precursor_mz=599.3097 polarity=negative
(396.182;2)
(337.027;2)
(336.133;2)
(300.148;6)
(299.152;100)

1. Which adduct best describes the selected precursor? [2M-H]-
2. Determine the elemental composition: C16H20N4O2
3. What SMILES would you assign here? CCC1(CC)CNC(=O)C1NC(=O)c1c[nH]c2ncccc12
4. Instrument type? Bruker timsTOF Pro 2
5. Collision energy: stepped 20/40/60 eV
6. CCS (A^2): 244.2
